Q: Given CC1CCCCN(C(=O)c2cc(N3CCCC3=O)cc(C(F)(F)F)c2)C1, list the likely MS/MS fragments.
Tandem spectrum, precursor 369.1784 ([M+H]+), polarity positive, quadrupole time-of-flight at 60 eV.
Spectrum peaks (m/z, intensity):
        mz  INTENSITY
  228.0636        999
  256.0591        261
  172.0375        173
  200.0329        145
  180.0630        127
  200.0690        126
  186.0169         69
  131.0735         65
  173.0468         64
  160.0490         54
  165.0514         52
  166.0475         45
